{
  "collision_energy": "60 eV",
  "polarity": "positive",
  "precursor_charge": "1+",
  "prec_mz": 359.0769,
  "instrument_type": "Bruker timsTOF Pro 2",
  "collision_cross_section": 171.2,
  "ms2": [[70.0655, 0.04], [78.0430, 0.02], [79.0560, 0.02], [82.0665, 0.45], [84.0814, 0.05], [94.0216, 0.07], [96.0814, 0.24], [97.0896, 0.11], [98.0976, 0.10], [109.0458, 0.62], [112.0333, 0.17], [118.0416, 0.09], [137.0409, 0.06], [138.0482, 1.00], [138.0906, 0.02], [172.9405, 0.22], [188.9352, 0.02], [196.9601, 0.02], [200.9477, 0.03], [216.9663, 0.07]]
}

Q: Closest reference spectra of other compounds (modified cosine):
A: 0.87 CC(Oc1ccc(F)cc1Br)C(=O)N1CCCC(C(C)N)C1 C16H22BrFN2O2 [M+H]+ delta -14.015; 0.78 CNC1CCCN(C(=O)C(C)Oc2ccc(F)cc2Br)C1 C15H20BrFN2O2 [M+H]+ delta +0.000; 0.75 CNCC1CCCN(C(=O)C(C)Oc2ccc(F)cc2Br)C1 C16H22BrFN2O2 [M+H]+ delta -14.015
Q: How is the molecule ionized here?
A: [M+H]+
Q: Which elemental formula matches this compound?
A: C15H20BrFN2O2
Q: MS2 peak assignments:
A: 172.9405 C6H3BrF+, 138.0482 C8H7FO+, 109.0458 C7H6F+, 96.0814 C6H10N+, 82.0665 C5H8N+
Q: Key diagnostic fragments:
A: 109.0458 = fluorobenzyl
Q: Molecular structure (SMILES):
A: CC(Oc1ccc(F)cc1Br)C(=O)N1CCC(N)CC1C
